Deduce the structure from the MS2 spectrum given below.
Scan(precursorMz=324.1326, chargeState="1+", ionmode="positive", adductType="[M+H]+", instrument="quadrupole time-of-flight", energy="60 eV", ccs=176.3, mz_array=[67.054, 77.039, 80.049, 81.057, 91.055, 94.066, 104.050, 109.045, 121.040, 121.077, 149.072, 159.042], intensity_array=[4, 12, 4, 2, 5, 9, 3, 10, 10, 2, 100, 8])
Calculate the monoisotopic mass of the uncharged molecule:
323.1245
Report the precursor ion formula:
C16H17F3N3O+
What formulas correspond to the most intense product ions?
149.072 C8H9N2O+; 109.045 C7H6F+; 77.039 C6H5+
Give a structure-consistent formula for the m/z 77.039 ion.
C6H5+
What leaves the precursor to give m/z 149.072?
C8H8F3N
Is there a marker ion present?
91.055 = benzyl/tropylium, 77.039 = phenyl
What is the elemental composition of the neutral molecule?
C16H16F3N3O
Ring/double-bond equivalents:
9
Substructures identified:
amide, benzene ring, pyrazole, trifluoromethyl
What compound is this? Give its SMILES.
c1(C(F)(F)F)ccc(CNC(=O)c2[nH]nc3c2CCCC3)cc1
Identified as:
N-{[4-(trifluoromethyl)phenyl]methyl}-4,5,6,7-tetrahydro-2H-indazole-3-carboxamide
